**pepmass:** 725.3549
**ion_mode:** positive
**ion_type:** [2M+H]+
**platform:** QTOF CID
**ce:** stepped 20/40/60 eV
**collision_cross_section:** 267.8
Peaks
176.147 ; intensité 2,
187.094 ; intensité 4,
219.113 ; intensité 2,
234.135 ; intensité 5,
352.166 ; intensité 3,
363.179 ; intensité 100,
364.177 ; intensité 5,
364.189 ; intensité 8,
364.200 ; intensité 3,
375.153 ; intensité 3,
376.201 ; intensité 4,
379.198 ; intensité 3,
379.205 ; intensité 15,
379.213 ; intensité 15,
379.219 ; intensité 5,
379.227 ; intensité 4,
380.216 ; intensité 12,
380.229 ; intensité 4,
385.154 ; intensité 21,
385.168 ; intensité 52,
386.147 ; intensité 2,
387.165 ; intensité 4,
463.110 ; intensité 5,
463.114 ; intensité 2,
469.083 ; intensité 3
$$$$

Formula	C21H22N4O2
Smiles	CN(Cc1cnn(-c2ccccc2)c1)C(=O)NCC1Cc2ccccc2O1
